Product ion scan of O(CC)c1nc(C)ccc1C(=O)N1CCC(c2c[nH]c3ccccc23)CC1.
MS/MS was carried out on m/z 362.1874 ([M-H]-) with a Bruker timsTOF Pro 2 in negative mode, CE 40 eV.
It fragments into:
108.045 5%, 116.049 4%, 142.062 13%, 142.067 24%, 199.123 100%, 362.190 14%
CCS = 199.7
